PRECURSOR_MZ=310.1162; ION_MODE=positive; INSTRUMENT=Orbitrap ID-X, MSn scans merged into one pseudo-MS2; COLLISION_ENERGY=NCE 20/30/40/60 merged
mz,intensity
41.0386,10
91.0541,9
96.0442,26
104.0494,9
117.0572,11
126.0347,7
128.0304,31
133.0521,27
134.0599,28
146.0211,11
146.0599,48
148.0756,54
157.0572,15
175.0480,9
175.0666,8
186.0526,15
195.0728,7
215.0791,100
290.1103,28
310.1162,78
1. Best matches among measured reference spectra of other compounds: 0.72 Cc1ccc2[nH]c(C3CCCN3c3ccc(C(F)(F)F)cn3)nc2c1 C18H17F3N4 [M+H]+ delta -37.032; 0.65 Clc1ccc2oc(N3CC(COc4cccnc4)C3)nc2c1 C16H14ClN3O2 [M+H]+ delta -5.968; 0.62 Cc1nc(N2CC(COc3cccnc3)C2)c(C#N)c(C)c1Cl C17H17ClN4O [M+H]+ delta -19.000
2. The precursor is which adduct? [M+H]+
3. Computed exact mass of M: 309.1089
4. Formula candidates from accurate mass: C15H14F3N3O (+0.1 ppm), C11H20ClN3O5 (-0.7 ppm), C18H13F2N3 (+3.8 ppm); 18 CHNOPSFCl formulas within 5 ppm
5. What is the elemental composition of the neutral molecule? C15H14F3N3O
6. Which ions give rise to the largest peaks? 215.0791 C10H10F3N2+, 148.0756 C9H10NO+, 146.0599 C9H8NO+
7. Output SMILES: FC(F)(F)c1cccnc1N1CC(COc2cccnc2)C1
